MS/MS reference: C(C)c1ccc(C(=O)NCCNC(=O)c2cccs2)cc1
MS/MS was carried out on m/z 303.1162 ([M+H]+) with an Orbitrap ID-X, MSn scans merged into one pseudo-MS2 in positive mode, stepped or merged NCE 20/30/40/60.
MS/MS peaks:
   peak_mz norm. int.        ion
    77.038       0.38      C6H5+
    79.054       0.60      C6H7+
    95.049       0.29
   103.054       0.33      C8H7+
   133.065       1.00     C9H9O+
   133.076       0.24    C8H9N2+
   153.048       0.28   C7H9N2S+
   175.123       0.18  C11H15N2+
